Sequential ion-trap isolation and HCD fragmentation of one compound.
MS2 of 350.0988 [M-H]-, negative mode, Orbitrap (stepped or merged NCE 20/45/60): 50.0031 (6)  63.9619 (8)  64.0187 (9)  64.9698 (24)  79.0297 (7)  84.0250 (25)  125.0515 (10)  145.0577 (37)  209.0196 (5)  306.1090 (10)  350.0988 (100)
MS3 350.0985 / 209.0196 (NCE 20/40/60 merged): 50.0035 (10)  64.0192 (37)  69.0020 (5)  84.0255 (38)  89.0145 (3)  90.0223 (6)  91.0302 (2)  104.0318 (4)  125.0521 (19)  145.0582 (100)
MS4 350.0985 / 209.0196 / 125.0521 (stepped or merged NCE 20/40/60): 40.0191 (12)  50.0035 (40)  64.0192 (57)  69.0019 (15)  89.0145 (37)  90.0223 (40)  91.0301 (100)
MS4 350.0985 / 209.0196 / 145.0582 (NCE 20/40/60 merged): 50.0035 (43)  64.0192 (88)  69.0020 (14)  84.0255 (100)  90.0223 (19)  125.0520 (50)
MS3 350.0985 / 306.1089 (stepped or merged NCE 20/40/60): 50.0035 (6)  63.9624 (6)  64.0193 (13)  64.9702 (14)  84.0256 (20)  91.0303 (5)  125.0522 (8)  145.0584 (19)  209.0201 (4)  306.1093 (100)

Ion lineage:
C13H18F2N3O4S-, minus CO2 gives C12H18F2N3O2S-
Q: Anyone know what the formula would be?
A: C13H19F2N3O4S
Q: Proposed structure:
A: Cc1nn(C)c(S(=O)(=O)N2CCCC(CC(=O)O)C2)c1C(F)F
